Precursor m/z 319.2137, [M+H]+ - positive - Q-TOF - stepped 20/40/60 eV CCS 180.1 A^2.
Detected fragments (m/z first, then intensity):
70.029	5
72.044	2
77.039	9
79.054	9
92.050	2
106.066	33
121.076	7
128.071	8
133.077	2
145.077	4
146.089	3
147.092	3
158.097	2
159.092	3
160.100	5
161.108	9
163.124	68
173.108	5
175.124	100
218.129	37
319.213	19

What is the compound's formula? C17H26N4O2. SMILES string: c1(CNC(=O)N2CCOCC2C)ccc(C)nc1N1CCCC1.
